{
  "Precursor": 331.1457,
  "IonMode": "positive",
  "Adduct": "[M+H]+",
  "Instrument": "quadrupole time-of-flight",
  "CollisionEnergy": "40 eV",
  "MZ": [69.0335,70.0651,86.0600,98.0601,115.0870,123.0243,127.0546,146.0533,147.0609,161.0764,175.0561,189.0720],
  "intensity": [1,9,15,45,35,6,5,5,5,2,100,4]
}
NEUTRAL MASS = 330.1380
FORMULA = C18H19FN2O3
FRAGMENTS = 175.0561 C11H8FO+, 115.0870 C5H11N2O+, 98.0601 C5H8NO+, 86.0600 C4H8NO+, 70.0651 C4H8N+
DIAGNOSTIC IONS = 70.0651 = pyrrolinium (proline/pyrrolidine immonium)
GROUPS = amide, benzene ring, pyrrolidine, furan, aryl fluoride
SMILES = c1(F)ccccc1-c1ccc(CCC(=O)N2CCC(C(N)=O)C2)o1
